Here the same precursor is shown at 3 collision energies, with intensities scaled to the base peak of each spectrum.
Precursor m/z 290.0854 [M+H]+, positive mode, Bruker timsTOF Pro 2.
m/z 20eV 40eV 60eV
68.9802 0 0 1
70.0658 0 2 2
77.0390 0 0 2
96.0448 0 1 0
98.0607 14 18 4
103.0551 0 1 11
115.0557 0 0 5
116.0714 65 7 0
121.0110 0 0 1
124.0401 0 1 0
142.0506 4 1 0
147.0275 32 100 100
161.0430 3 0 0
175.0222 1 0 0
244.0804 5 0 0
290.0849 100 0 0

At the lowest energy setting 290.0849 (C15H16NO3S+) is the base peak; at the highest, 147.0275 (C9H7S+) is.
Based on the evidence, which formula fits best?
C15H15NO3S
Structure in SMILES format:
O=C(O)C1CCN(C(=O)Cc2csc3ccccc23)C1
So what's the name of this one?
1-[2-(1-benzothiophen-3-yl)acetyl]pyrrolidine-3-carboxylic acid
